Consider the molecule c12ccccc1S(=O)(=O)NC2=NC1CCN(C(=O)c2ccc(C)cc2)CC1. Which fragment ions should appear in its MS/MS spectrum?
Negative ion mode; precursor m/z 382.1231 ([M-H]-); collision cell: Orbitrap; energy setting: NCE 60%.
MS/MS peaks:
41.9981   15; 63.9620   8; 102.0346   33; 117.0455   22; 134.0608   25; 143.0612   15; 180.0123   22; 181.0076   100
